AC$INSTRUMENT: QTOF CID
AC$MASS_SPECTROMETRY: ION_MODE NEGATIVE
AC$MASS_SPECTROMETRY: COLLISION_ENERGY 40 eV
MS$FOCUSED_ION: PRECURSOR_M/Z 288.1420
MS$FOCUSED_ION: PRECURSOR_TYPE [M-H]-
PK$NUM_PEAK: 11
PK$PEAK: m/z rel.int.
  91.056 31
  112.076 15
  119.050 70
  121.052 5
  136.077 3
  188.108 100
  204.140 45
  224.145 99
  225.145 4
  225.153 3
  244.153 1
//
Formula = C14H21F2NO3
Name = 1-(4,4-difluoro-1-methylcyclohexanecarbonyl)piperidine-3-carboxylic acid
Smiles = CC1(C(=O)N2CCCC(C(=O)O)C2)CCC(F)(F)CC1
